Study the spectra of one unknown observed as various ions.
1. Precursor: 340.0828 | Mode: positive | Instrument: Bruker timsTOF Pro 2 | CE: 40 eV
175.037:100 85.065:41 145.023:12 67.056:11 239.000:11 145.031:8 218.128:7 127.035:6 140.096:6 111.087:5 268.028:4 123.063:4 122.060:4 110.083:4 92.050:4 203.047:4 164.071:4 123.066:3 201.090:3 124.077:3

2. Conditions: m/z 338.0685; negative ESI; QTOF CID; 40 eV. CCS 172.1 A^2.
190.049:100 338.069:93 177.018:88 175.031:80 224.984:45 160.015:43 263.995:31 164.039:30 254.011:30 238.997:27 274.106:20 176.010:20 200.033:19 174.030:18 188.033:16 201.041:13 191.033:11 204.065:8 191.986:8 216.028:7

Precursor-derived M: 339.0755 from 340.0828 as [M+H]+; 339.0758 from 338.0685 as [M-H]-.
Molecular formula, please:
C13H16F3NO4S
Fragment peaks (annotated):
from the [M+H]+ precursor, 239.000 C8H6F3O3S+; 175.037 C8H6F3O+; 145.031 C6H9O2S+; 85.065 C5H9O+; 67.056 C5H7+
Enter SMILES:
COc1cc(C(F)(F)F)cc(S(=O)(=O)NC2CCCOC2)c1
